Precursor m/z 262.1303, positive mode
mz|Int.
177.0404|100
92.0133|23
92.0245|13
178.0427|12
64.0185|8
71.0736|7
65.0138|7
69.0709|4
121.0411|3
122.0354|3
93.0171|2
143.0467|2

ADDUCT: [M+H]+
FORMULA: C12H15N5O2
PRECURSOR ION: C12H16N5O2+
FRAGMENTS: 177.0404 C7H5N4O2+, 71.0736 C4H9N+, 69.0709 C5H9+
SMILES: c1nc2c(C(=O)NC3CC3(C)C)n[nH]c2c(=O)n1C
INSTRUMENT: Bruker timsTOF Pro 2
COLLISION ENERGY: 60 eV
CCS: 159.1
